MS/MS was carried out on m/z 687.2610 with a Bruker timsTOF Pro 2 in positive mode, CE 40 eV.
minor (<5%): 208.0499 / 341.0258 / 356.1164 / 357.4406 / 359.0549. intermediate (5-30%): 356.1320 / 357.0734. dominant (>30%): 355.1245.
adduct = [2M+Na]+
formula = C15H19F3N2O3
